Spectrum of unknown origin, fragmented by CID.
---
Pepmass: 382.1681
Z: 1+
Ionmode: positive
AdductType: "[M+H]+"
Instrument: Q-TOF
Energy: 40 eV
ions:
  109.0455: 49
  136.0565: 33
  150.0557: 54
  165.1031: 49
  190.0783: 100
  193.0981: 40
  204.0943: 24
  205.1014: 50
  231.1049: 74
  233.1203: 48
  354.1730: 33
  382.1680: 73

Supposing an [M+H]+ ion, M works out to 382.1681 - 1.0073 = 381.1608 Da.
Within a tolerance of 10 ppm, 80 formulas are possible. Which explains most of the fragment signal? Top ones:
C22H24ClN3O +0.1 ppm, 85%
C17H21F2N5O3 -1.1 ppm, 91%
C11H22F2N9O2P +1.6 ppm, 100%
C20H20FN5O2 +1.9 ppm, 100%
C18H25FN3O3P -2.4 ppm, 91%
Tied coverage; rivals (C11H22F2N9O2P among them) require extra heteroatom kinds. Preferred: C20H20FN5O2, +1.9 ppm, RDBE 13.
Explaining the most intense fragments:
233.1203 C12H14FN4+, loss of C8H7NO2
231.1049 C12H12FN4+, loss of C8H9NO2
190.0783 C10H9FN3+, loss of C10H12N2O2
150.0557 C8H8NO2+, loss of C12H13FN4
109.0455 C7H6F+, loss of C13H15N5O2; fluorobenzyl
Observed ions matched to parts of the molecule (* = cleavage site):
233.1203 *N1CCn2c(Cc3ccccc3F)nnc2C1
231.1049 *N1CCn2c(Cc3ccccc3F)nnc2C1
150.0557 *C(=O)c1onc2c1CCCC2
109.0455 *Cc1ccccc1F
Spectrum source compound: O=C(c1onc2c1CCCC2)N1CCn2c(Cc3ccccc3F)nnc2C1, C20H20FN5O2.
Similar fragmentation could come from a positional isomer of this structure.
